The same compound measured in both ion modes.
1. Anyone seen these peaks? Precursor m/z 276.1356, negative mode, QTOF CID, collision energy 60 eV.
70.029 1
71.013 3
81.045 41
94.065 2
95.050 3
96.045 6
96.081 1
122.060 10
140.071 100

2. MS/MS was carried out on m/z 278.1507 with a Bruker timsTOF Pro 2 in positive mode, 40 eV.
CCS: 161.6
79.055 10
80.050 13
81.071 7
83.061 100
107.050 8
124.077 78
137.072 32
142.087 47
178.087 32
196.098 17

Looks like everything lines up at 277.1429 from 276.1356 as [M-H]-, 277.1434 from 278.1507 as [M+H]+ neutral.
Formula	C14H19N3O3
Fragments	from the [M-H]- precursor, 140.071 C7H10NO2-; 122.060 C7H8NO-; 96.045 C5H6NO-; 81.045 C4H5N2-; 71.013 C3H3O2-
Smiles	C1CC2CC(C(=O)O)C1N2C(=O)CCn1cc(C)cn1
